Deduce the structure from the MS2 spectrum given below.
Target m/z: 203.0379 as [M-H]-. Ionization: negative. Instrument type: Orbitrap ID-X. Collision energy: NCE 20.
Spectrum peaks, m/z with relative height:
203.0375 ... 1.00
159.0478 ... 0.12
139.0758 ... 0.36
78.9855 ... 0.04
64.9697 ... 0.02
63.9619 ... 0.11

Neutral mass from [M-H]-: 203.0379 + 1.0073 = 204.0452 Da.
With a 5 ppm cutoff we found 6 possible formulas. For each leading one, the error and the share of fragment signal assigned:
C11H9ClN2 -1.2 ppm, 0%
C8H12O4S -2.2 ppm, 100%
C6H6F2N4O2 -3.5 ppm, 18%
For C8H12O4S, m/z 139.0758 corresponds to C8H11O2-; C6H6F2N4O2 offers no such fragment.
Of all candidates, C8H12O4S explains the product ions best (-2.2 ppm, RDBE 3).
Annotated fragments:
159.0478 C7H11O2S-, loss of carbon dioxide (CO2)
139.0758 C8H11O2-, loss of sulfur dioxide (O2S)
78.9855 CH3O2S-, loss of C7H8O2
63.9619 O2S-, loss of C8H11O2
Pretty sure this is O=C(O)C12CCC(C1)S(=O)(=O)CC2 - formula checks out as C8H12O4S.
